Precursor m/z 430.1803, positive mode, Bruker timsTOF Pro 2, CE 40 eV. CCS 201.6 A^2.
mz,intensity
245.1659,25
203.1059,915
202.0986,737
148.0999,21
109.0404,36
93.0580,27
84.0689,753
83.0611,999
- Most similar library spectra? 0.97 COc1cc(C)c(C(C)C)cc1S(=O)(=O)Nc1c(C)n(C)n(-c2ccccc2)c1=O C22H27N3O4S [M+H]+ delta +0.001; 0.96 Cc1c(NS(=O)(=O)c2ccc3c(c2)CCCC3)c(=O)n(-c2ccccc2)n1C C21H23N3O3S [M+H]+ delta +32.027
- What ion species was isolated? [M+H]+
- Which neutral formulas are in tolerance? C22H27N3O4S (+1.9 ppm), C10H28ClF3N9O2P (-3.3 ppm), C22H30ClF2NOS (+6.0 ppm), C14H26F3N7O3S (-9.2 ppm); 149 CHNOPSFCl formulas within 10 ppm
- What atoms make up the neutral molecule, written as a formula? C22H27N3O4S
- Identify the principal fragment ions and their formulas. 202.0986 C11H12N3O+, 84.0689 C4H8N2+, 83.0611 C4H7N2+
- Candidate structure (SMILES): COc1cc(C)c(S(=O)(=O)Nc2c(C)n(C)n(-c3ccccc3)c2=O)cc1C(C)C
